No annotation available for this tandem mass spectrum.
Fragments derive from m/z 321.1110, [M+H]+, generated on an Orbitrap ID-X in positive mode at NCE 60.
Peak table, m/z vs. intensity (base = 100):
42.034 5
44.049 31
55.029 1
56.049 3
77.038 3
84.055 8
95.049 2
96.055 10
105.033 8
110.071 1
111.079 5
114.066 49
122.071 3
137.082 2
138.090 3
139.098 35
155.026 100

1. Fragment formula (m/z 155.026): C8H8ClO+
2. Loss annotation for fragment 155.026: C7H10N4O
3. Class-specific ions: 77.038 = phenyl
4. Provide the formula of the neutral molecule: C15H17ClN4O2
5. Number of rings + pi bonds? 9
6. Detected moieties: amide; methoxy; benzene ring; aryl chloride
7. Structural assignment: COc1ccc(CC(=O)N2CCn3c(C)nnc3C2)cc1Cl
8. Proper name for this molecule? 2-(3-CHLORO-4-METHOXYPHENYL)-1-{3-METHYL-5H,6H,7H,8H-[1,2,4]TRIAZOLO[4,3-A]PYRAZIN-7-YL}ETHAN-1-ONE
